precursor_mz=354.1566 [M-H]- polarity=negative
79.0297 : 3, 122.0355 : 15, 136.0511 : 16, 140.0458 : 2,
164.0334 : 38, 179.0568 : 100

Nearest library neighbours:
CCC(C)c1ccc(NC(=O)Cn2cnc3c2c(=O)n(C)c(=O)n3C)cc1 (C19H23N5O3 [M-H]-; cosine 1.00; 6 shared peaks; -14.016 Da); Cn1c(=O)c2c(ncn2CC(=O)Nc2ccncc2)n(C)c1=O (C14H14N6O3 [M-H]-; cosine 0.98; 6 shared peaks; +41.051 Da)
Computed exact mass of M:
355.1644
Formula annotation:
C18H21N5O3
Which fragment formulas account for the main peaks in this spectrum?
179.0568 C7H7N4O2-, 164.0334 C6H4N4O2-
The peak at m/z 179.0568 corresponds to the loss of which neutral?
C11H13NO
What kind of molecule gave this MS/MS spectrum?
Purines and purine derivatives
Structure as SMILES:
CC(C)c1ccc(NC(=O)Cn2cnc3c2c(=O)n(C)c(=O)n3C)cc1
MS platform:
Orbitrap ID-X
Which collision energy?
60% (normalized)
